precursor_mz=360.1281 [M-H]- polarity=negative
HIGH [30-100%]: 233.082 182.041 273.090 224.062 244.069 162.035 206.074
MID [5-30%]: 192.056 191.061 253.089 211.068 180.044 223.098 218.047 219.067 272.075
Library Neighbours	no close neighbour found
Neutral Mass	361.1350
Formula	C17H17F2N5O2
Fragments	272.075 C13H8F2N5-, 218.047 C12H4N5-, 192.056 C12H6N3-
Smiles	OC(=O)c1cc(C=Cc2cn(C)nc2C(F)F)nc2c1cnn2C(C)C
Instrument	Bruker timsTOF Pro 2
Collision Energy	60 eV
Ccs	207.3
